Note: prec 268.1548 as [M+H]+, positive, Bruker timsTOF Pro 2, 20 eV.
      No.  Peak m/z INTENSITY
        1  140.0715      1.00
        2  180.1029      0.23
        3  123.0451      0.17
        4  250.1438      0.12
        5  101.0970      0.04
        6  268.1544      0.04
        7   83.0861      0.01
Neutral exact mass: 267.1471. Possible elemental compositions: C14H21NO4 (+1.7 ppm), C15H17N5 (-3.3 ppm), C8H22N5O3P (+5.6 ppm), C7H18FN7O3 (+7.5 ppm), C12H18FN5O (-7.5 ppm); 11 CHNOPSFCl formulas within 10 ppm. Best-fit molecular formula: C14H21NO4. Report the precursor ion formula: C14H22NO4+. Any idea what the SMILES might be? CCc1ccc(C(=O)NC(C)(C)C(C)(C)C(=O)O)o1.
